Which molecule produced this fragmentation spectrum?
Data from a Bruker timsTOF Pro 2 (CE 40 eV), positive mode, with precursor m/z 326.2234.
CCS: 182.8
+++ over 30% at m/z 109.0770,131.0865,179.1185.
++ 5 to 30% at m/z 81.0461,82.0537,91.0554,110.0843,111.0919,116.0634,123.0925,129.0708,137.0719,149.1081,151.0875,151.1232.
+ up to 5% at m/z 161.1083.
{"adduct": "[M+H]+", "neutral_mass": "325.2154", "precursor_ion": "C20H28N3O+", "fragments": "179.1185 C10H15N2O+; 151.1232 C9H15N2+; 151.0875 C8H11N2O+; 137.0719 C7H9N2O+; 131.0865 C10H11+; 110.0843 C6H10N2+; 109.0770 C6H9N2+; 91.0554 C7H7+", "diagnostic_ions": "91.0554 = benzyl/tropylium", "formula": "C20H27N3O", "rdbe": "9", "groups": "secondary amine; benzene ring; imidazole", "smiles": "CCn1ccnc1C1OCCCC1NC1CC(c2ccccc2)C1"}
